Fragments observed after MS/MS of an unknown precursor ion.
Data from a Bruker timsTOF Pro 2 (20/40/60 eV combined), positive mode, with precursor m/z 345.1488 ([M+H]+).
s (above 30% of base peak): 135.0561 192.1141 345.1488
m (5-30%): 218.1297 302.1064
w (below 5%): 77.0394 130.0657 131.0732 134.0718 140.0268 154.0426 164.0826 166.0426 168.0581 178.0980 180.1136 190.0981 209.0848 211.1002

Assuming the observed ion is [M+H]+, M is 345.1488 - 1.0073 = 344.1415 Da.
Taking C18H21ClN4O from the 71 candidates at 10 ppm (+3.3 ppm error, RDBE 10).
How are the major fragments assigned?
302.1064 C16H17ClN3O+, loss of C2H5N
218.1297 C12H16N3O+, loss of C6H6ClN
211.1002 C11H16ClN2+, loss of C7H6N2O
166.0426 C9H9ClN+, loss of C9H13N3O
154.0426 C8H9ClN+, loss of C10H13N3O
135.0561 C7H7N2O+, loss of C11H15ClN2
134.0718 C7H8N3+, loss of C11H14ClNO
130.0657 C9H8N+, loss of C9H14ClN3O
77.0394 C6H5+, loss of C12H17ClN4O; phenyl
These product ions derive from C1CN(C(=O)c2n[nH]c3c2CCC3)CCCN1c1ccccc1Cl, molecular formula C18H21ClN4O.
